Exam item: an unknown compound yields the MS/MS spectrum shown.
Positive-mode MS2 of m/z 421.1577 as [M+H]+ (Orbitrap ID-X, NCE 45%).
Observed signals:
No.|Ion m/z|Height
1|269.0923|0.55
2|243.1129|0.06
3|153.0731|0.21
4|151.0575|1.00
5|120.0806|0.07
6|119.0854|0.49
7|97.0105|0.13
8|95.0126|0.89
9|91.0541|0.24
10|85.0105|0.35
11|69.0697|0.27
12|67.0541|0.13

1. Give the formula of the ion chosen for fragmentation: C24H25N2O3S+
2. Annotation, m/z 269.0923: C15H13N2O3+
3. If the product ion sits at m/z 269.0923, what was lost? C9H12S
4. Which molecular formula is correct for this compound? C24H24N2O3S
5. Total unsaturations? 14
6. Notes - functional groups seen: amide, benzene ring, furan, thiophene
7. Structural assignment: O=C(c1ccco1)N1CCc2ccc(NC(=O)C3(c4cccs4)CCCC3)cc2C1
